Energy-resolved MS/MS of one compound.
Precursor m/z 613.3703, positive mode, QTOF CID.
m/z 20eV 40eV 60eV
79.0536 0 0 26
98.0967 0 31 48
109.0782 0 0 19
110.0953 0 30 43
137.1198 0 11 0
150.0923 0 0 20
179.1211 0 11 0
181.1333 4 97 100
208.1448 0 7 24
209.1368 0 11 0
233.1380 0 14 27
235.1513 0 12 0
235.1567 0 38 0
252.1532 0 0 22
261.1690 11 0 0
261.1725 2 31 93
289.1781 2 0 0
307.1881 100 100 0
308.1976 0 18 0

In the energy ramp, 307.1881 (C14H23N6O2+) starts as the base peak and 181.1333 (C10H17N2O+) ends as it.
Question: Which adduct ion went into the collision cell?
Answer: [2M+H]+
Question: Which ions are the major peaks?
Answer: 307.1881 C14H23N6O2+; 208.1448 C11H18N3O+; 181.1333 C10H17N2O+; 110.0953 C7H12N+; 98.0967 C6H12N+; 79.0536 C6H7+
Question: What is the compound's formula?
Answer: C14H22N6O2
Question: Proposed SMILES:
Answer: CCc1noc(CNC2CCCCC2n2cc(CO)nn2)n1
